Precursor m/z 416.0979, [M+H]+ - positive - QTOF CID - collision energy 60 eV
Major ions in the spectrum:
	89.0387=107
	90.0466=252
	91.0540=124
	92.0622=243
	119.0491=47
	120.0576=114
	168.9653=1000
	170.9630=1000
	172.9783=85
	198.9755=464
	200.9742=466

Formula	C20H22BrN3O2
Precursor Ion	C20H23BrN3O2+
Diagnostic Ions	91.0540 = benzyl/tropylium
Smiles	COc1ccc(Br)cc1CN(C)C(C)c1nnc(-c2ccc(C)cc2)o1
